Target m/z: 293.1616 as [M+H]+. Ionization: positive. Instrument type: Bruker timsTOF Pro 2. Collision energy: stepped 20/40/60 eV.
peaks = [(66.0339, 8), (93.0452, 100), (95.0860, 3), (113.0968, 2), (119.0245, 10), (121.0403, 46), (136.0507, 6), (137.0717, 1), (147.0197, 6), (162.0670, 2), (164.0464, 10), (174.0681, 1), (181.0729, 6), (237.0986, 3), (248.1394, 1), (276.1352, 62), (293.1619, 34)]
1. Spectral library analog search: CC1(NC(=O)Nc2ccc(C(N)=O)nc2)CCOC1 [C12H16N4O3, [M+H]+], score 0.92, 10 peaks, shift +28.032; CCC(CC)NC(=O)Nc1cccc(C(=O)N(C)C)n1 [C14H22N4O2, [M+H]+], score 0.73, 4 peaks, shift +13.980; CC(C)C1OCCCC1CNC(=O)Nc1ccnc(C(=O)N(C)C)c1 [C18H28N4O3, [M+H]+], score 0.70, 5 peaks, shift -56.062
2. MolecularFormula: C14H20N4O3
3. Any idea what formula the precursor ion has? C14H21N4O3+
4. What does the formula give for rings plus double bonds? 7
5. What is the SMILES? C(=O)(Nc1ccc(C(N)=O)nc1)NC1CCOC(C)(C)C1
6. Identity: 5-{[(2,2-dimethyloxan-4-yl)carbamoyl]amino}pyridine-2-carboxamide
